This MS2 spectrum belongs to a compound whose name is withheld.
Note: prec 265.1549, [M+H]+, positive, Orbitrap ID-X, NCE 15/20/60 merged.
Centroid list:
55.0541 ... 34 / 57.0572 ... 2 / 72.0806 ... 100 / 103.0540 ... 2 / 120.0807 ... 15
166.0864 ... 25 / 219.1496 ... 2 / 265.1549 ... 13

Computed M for [M+H]+: 265.1549 - 1.0073 = 264.1476
5 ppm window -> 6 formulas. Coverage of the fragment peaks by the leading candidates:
C14H20N2O3 +0.9 ppm, 100%
C7H20N8OS -1.7 ppm, 89%
C9H21ClN6O +4.1 ppm, 89%
The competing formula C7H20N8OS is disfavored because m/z 120.0807, explained by C14H20N2O3 as C8H10N+, is not a subformula ion of it.
Scoring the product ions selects C14H20N2O3 (mass error +0.9 ppm, RDBE 6).
Reading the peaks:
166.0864 C9H12NO2+, loss of C5H9NO
120.0807 C8H10N+, loss of C6H11NO3; phenylalanine immonium
72.0806 C4H10N+, loss of C10H11NO3; valine immonium
55.0541 C4H7+, loss of C10H14N2O3
Annotated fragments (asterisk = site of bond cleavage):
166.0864 *NC(Cc1ccccc1)C(=O)O
120.0807 *NC(*)Cc1ccccc1
72.0806 *C(N)C(C)C
55.0541 *C(*)C(C)C
What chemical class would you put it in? Organic acids and derivatives > Carboxylic acids and derivatives > Amino acids, peptides, and analogues
So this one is H-val-phe-oh, C14H20N2O3, with SMILES CC(C)C(N)C(=O)NC(Cc1ccccc1)C(=O)O.
